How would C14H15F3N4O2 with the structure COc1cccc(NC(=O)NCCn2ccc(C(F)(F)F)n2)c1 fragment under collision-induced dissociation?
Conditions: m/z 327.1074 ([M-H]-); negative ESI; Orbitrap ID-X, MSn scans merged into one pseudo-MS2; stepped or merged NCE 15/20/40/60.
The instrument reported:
41.9982	6	CNO-
65.0142	3	C3HN2-
66.9987	3
87.0048	17
107.0372	54
122.0605	14	C7H8NO-
135.0170	100	C4H2F3N2-
204.0383	37
